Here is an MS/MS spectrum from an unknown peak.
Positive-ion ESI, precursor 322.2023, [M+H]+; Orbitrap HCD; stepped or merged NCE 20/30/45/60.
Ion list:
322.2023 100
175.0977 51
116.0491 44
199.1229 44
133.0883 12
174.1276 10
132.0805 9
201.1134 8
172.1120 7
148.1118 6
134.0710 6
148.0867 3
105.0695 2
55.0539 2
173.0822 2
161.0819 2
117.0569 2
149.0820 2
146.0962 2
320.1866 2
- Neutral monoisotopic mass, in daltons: 321.1953
- Which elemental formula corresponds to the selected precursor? C19H24N5+
- Can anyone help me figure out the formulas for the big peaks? 175.0977 C9H11N4+; 133.0883 C9H11N+; 116.0491 C8H6N+
- Composition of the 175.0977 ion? C9H11N4+
- Anyone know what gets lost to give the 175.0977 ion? C10H13N
- What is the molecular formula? C19H23N5
- Note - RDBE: 11
- Structural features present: aniline nitrogen, benzene ring, pyridine, piperazine, imidazole
- Name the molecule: 1-(2,3-dimethylphenyl)-4-{3-methyl-3H-imidazo[4,5-b]pyridin-2-yl}piperazine
- Molecular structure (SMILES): Cc1cccc(N2CCN(c3nc4cccnc4n3C)CC2)c1C
